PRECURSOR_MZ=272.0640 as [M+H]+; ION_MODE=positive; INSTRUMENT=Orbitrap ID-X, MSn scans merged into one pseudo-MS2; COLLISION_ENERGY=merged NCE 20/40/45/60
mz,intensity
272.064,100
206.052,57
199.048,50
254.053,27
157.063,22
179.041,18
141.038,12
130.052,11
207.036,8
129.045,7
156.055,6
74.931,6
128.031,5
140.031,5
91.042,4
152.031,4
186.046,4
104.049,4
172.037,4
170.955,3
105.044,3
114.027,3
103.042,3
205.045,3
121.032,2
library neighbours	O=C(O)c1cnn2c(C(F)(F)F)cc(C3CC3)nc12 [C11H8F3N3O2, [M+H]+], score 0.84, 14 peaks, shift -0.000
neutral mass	271.0569
candidate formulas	C11H8F3N3O2 (-0.5 ppm), C14H7F2N3O (+3.7 ppm), C7H15FN3O3PS (+4.2 ppm); 18 CHNOPSFCl formulas within 5 ppm
formula	C11H8F3N3O2
smiles	O=C(O)c1cc2nc(C3CC3)cc(C(F)(F)F)n2n1
